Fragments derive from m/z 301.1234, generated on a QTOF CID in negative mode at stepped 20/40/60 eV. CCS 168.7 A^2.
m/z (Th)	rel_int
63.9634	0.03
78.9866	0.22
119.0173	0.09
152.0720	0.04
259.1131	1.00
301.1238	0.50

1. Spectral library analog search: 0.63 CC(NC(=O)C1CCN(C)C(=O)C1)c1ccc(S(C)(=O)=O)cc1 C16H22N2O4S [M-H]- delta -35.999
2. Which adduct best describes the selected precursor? [M-H]-
3. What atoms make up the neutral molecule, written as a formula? C13H22N2O4S
4. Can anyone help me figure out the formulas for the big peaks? 259.1131 C11H19N2O3S-; 152.0720 C8H10NO2-; 119.0173 C4H7O2S-; 78.9866 CH3O2S-
5. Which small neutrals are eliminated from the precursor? C2H2O (ketene) to 259.1131
6. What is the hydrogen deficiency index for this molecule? 4
7. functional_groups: amide, sulfone, piperidine
8. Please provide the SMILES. CC(=O)N1CCCCC1C(=O)NCC1(S(C)(=O)=O)CC1
